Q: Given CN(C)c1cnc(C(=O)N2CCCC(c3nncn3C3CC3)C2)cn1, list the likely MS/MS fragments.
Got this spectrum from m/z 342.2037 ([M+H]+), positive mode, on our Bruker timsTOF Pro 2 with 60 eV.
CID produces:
- large (30-100%): 80.037; 95.061
- medium (5-30%): 122.072; 150.067
CCS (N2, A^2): 184.3
